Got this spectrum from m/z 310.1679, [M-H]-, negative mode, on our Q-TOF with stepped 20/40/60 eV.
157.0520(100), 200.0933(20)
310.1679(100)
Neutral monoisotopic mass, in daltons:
311.1746
Suggest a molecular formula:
C17H21N5O
Loss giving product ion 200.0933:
C7H10O
Propose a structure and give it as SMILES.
N#Cc1c(NCCNC(=O)C2CCCCC2)nc2ccccn12
